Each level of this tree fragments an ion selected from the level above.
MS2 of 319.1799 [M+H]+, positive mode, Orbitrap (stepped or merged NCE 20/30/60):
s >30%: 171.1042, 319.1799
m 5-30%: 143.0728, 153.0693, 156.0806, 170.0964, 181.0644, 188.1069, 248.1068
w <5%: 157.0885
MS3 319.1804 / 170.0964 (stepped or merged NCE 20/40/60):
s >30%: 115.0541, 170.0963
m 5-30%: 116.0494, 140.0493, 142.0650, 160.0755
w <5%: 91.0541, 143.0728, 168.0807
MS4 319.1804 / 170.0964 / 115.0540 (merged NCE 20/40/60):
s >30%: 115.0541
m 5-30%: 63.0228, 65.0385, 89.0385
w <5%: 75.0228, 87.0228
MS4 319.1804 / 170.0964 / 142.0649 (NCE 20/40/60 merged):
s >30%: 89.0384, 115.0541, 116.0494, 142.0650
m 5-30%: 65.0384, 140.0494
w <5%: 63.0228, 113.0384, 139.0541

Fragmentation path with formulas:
C21H23N2O+, minus C9H11NO gives C12H12N+, minus C3H5N gives C9H7+
C21H23N2O+, minus C9H11NO gives C12H12N+, minus C2H4 gives C10H8N+
formula: C21H22N2O
smiles: CCc1nc2ccccc2c(C(=O)Nc2c(C)cccc2C)c1C
